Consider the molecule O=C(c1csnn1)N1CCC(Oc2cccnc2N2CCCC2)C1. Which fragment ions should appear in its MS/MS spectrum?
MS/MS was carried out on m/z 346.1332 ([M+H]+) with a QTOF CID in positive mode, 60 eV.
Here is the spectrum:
> 30 %: [165.1026 [C9H13N2O+],163.0870 [C9H11N2O+],123.0556 [C6H7N2O+],82.0289 [C4H4NO+]]
5–30 %: [135.0555 [C7H7N2O+],112.0218,111.0555,86.9899,84.9746,78.0341 [C5H4N+],70.0653 [C4H8N+],68.0500 [C4H6N+]]
